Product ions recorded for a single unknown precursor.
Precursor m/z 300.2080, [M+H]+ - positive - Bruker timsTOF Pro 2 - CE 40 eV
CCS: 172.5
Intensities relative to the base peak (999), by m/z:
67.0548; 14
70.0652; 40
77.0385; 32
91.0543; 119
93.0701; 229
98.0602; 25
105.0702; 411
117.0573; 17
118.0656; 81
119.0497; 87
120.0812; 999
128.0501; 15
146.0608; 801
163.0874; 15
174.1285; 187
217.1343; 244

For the [M+H]+ case the neutral comes to 300.2080 - 1.0073 = 299.2007 Da.
For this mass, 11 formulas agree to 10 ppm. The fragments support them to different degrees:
C15H26FN3O2 -0.6 ppm, 56%
C18H25N3O +3.2 ppm, 99%
C11H22FN9 +8.4 ppm, 64%
The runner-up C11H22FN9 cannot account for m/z 146.0608, which C18H25N3O explains as C9H8NO+.
Looks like C18H25N3O is the answer: fragments fit, +3.2 ppm, RDBE 8.
Subformula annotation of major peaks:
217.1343 C13H17N2O+, loss of C5H9N
146.0608 C9H8NO+, loss of C9H18N2
120.0812 C8H10N+, loss of C10H16N2O
105.0702 C8H9+, loss of C10H17N3O
93.0701 C7H9+, loss of C11H17N3O
The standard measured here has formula C18H25N3O and structure O=C(NCc1ccccc1CN1CCCC1)NC1CC=CC1.
